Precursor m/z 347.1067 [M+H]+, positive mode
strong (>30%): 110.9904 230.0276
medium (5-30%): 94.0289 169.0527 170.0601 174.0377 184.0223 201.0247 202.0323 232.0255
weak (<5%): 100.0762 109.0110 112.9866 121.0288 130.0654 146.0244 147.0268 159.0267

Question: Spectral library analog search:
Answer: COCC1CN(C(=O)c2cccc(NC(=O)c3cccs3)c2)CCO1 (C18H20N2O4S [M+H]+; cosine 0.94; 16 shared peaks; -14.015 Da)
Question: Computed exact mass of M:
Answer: 346.0987
Question: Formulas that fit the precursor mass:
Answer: C17H18N2O4S (+2.0 ppm), C16H21F2O2PS (+7.6 ppm), C15H17F3N2O2S (+9.1 ppm), C11H23O10P (-10.0 ppm); 94 CHNOPSFCl formulas within 10 ppm
Question: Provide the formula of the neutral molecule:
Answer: C17H18N2O4S
Question: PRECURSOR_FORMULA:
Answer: C17H19N2O4S+
Question: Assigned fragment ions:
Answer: 230.0276 C12H8NO2S+; 202.0323 C11H8NOS+; 184.0223 C11H6NS+; 170.0601 C11H8NO+; 110.9904 C5H3OS+
Question: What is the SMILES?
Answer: COC(=O)CCCNC(=O)c1cccc(NC(=O)c2cccs2)c1
Question: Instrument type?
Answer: Bruker timsTOF Pro 2
Question: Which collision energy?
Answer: 40 eV
Question: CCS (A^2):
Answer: 187.3
